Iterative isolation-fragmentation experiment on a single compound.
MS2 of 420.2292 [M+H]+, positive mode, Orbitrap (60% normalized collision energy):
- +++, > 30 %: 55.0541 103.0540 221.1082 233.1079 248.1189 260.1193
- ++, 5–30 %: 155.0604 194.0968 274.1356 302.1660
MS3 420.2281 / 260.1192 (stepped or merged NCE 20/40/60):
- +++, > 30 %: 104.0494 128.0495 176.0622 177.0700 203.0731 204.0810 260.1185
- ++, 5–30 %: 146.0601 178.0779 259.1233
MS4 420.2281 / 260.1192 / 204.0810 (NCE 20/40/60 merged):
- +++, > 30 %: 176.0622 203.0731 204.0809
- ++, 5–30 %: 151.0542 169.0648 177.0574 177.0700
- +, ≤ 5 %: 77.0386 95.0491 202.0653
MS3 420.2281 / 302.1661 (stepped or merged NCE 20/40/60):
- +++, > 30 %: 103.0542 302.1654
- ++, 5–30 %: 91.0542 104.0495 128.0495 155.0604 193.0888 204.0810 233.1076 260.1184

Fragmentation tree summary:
C25H30N3O3+, minus C8H16O3 gives C17H14N3+, minus C2H4N2 gives C15H10N+
C25H30N3O3+, minus C5H10O3 gives C20H20N3+
Formula: C25H29N3O3
Class: Organic nitrogen compounds > Organonitrogen compounds > Amines
Smiles: CC(C)N(CCCCOCC(=O)O)c1cnc(-c2ccccc2)c(-c2ccccc2)n1
